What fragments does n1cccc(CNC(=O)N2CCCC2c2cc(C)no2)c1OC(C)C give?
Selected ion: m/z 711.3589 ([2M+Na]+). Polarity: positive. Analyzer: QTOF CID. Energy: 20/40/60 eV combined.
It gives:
strong (>30%): 367.175
medium (5-30%): 325.127
weak (<5%): 173.033 175.084
Ion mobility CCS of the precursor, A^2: 260.2
